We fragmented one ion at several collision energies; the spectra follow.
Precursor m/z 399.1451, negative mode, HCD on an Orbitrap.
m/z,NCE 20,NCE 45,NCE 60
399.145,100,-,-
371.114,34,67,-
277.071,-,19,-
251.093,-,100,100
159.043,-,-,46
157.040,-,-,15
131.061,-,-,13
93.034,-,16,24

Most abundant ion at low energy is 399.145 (C23H19N4O3-); at high energy it is 251.093 (C14H11N4O-).
adduct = [M-H]-
fragments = 371.114 C21H15N4O3-; 277.071 C15H9N4O2-; 251.093 C14H11N4O-; 159.043 C8H5N3O-; 93.034 C6H5O-
formula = C23H20N4O3
smiles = CCOc1ccccc1C(=O)Nc1ccc(-n2c(C)nc3ncccc3c2=O)cc1
